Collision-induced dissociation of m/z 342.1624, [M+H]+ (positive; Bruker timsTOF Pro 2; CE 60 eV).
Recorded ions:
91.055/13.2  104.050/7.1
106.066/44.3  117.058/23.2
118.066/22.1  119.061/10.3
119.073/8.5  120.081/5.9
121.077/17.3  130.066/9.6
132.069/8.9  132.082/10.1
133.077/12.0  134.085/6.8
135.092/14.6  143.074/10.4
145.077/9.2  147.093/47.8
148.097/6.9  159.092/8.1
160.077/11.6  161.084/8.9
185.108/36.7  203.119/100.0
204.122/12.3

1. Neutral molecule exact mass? 341.1540
2. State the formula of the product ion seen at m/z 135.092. C8H11N2+
3. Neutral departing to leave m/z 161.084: C9H10FN2O
4. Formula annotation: C19H20FN3O2
5. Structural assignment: CC(Nc1cccc(N2CCCC2=O)c1)C(=O)Nc1ccccc1F
